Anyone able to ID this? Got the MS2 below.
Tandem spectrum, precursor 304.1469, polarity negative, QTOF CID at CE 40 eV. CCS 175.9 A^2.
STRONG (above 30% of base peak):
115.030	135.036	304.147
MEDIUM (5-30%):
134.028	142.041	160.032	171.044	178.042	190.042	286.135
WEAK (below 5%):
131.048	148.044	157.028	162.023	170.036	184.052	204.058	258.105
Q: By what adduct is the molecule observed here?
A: [M-H]-
Q: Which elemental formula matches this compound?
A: C16H20FN3O2
Q: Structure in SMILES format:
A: O=C(NCCC1CCCCC1O)c1ccc2[nH]cnc2c1F
Q: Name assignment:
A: rac-4-fluoro-N-{2-[(1R,2R)-2-hydroxycyclohexyl]ethyl}-1H-1,3-benzodiazole-5-carboxamide
